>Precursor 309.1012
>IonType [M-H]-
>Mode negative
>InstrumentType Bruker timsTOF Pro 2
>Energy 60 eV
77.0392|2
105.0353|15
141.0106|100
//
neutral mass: 310.1084
formula: C15H19ClN2O3
precursor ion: C15H18ClN2O3-
fragments: 141.0106 C7H6ClO-, 105.0353 C7H5O-
smiles: Cc1cc(Cl)ccc1OC(C)C(=O)NC1CCC(=O)NC1
